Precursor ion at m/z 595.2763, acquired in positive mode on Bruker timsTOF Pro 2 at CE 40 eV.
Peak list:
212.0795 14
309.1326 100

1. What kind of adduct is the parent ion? [2M+Na]+
2. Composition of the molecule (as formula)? C15H18N4O2
3. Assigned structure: Cc1ccc(C)c(-n2cnc(=O)n2C2CCN(C)C2=O)c1
